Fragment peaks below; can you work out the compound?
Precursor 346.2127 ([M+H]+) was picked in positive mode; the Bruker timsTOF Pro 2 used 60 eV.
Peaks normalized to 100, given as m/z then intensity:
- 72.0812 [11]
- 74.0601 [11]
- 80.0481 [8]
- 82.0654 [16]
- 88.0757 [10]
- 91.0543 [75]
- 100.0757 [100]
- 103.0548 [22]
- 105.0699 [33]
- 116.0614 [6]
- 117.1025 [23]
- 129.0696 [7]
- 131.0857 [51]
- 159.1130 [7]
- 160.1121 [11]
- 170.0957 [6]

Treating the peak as [M+H]+ leaves a neutral of 346.2127 - 1.0073 = 345.2054 Da.
formula_candidates=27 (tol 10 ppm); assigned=C19H27N3O3; error=+0.5 ppm; rdbe=8
Product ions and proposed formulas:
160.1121 C11H14N+, loss of C8H14N2O3
131.0857 C10H11+, loss of C9H17N3O3
117.1025 C5H13N2O+, loss of C14H15NO2
105.0699 C8H9+, loss of C11H19N3O3
103.0548 C8H7+, loss of C11H21N3O3
100.0757 C5H10NO+, loss of C14H18N2O2; methylene-morpholinium
91.0543 C7H7+, loss of C12H21N3O3
82.0654 C5H8N+, loss of C14H20N2O3
74.0601 C3H8NO+, loss of C16H20N2O2
Thus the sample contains N-{[4-(4-phenylpiperidine-4-carbonyl)morpholin-2-yl]methyl}acetamide (C19H27N3O3), drawn as CC(=O)NCC1CN(C(=O)C2(c3ccccc3)CCNCC2)CCO1.
